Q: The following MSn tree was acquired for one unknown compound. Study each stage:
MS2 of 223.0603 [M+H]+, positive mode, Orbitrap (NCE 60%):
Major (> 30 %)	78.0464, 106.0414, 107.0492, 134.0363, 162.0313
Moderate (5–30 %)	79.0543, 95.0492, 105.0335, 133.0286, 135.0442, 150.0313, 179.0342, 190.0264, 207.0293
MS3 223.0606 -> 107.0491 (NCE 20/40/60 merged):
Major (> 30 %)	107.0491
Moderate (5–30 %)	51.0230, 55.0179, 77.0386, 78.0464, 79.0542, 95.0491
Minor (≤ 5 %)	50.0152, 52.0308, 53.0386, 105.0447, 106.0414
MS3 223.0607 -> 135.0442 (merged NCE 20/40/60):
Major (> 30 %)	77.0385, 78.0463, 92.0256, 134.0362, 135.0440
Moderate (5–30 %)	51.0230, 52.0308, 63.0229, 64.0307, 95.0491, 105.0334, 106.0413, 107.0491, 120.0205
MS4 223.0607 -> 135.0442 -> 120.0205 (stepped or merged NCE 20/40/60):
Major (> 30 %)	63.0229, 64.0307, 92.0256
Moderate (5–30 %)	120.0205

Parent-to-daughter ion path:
C11H11O5+ -(C3H4O3)-> C8H7O2+ -(CH3)-> C7H4O2+
Q: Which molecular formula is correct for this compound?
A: C11H10O5
Q: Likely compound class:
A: Hydroxycoumarins
Q: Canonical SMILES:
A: COc1cc2ccc(=O)oc2c(OC)c1O
Q: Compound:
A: Isofraxidin
Q: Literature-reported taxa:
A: Eleutherococcus senticosus, Artemisia minor, among others
